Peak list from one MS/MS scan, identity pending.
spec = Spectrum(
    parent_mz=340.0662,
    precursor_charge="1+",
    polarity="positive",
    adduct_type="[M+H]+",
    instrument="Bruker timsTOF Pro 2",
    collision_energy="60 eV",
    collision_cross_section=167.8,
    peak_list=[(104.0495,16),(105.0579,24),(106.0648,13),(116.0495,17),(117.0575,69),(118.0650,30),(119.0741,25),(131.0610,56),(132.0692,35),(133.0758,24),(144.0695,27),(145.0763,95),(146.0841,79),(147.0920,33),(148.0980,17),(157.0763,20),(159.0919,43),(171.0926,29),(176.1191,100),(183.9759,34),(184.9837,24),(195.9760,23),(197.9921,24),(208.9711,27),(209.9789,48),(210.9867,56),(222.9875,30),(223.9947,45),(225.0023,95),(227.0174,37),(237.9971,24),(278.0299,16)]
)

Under [M+H]+, neutral M equals 340.0662 - 1.0073 = 339.0589 Da.
Allowing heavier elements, C14H18BrN3O2 fits at +2.0 ppm (RDBE 7).
Explained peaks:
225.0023 C9H10BrN2+, loss of C5H9NO2
210.9867 C8H8BrN2+, loss of C6H11NO2
176.1191 C10H14N3+, loss of C4H5BrO2
146.0841 C9H10N2+, loss of C5H9BrNO2
145.0763 C9H9N2+, loss of C5H10BrNO2
131.0610 C8H7N2+, loss of C6H12BrNO2
117.0575 C8H7N+, loss of C6H12BrN2O2
Observed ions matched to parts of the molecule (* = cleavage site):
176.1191 *c1cnc(N(C)C)c2c1CCN(*)C2
Thus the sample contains 1-[5-bromo-8-(dimethylamino)-1,2,3,4-tetrahydro-2,7-naphthyridin-2-yl]-2-hydroxybut-3-en-1-one (C14H18BrN3O2), drawn as C=CC(O)C(=O)N1CCc2c(Br)cnc(N(C)C)c2C1.
